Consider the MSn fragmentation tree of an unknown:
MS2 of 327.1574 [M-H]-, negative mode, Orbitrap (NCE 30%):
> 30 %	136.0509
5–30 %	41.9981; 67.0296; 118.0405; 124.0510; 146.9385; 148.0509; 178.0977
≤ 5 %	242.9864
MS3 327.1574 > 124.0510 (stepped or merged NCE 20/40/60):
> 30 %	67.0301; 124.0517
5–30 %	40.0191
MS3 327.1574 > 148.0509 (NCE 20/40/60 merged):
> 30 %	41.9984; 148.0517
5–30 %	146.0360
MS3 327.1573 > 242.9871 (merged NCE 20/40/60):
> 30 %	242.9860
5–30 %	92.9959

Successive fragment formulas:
C16H19N6O2- -(C11H13N3O)-> C5H6N3O-
C16H19N6O2- -(C9H13N3O)-> C7H6N3O-
1. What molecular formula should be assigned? C16H20N6O2
2. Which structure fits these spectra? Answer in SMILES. CNC(=O)c1ccn(C2CCCN(c3ccncc3C(N)=O)C2)n1
